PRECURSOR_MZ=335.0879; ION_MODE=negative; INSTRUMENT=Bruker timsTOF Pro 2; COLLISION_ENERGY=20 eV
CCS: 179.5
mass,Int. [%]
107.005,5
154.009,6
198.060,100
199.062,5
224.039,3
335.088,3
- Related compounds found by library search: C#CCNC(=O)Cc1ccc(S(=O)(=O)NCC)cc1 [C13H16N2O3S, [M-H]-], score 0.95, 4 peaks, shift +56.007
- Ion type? [M-H]-
- Formula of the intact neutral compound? C16H17FN2O3S
- Annotation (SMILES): CCNS(=O)(=O)c1ccc(CC(=O)Nc2cccc(F)c2)cc1
- Exam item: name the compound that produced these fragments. 2-[4-(ethylsulfamoyl)phenyl]-N-(3-fluorophenyl)acetamide
